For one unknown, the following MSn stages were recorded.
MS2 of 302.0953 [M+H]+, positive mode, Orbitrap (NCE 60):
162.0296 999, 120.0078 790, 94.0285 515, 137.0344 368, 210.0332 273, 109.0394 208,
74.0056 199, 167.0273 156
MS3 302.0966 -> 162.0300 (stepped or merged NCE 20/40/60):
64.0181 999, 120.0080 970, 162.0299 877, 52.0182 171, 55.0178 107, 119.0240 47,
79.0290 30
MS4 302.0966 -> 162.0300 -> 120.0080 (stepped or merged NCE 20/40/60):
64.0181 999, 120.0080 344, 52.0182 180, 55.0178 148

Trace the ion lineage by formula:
C15H16N3O2S+ -(C8H12S)-> C7H4N3O2+ -(CH2N2)-> C6H2NO2+
Formula: C15H15N3O2S
Smiles: C1(=O)CC(c2ccc(C)cc2)c2c([nH]c(SC)nc2=O)N1
